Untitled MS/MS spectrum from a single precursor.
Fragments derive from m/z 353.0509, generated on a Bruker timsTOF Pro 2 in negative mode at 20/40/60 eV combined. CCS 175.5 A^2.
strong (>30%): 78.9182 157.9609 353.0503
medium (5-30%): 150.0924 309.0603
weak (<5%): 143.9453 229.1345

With [M-H]- as the ion type, we get M = 353.0509 + 1.0073 = 354.0582.
Allowing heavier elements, C15H19BrN2O3 fits at +0.8 ppm (RDBE 7).
Candidate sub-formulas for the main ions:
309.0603 C14H18BrN2O-, loss of carbon dioxide (CO2)
229.1345 C14H17N2O-, loss of CHBrO2
157.9609 C5H5BrN-, loss of C10H13NO3
150.0924 C9H12NO-, loss of C6H6BrNO2
78.9182 Br-, loss of C15H18N2O3; bromide
Possible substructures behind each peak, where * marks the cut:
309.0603 *C1CC2CCCCC2N1C(=O)c1cc(Br)cn1C
229.1345 *c1cc(C(=O)N2C(*)CC3CCCCC32)n(C)c1
157.9609 *c1cc(Br)cn1C
We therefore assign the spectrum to C(=O)(c1cc(Br)cn1C)N1C(C(=O)O)CC2CCCCC21, a compound of formula C15H19BrN2O3.
Stereo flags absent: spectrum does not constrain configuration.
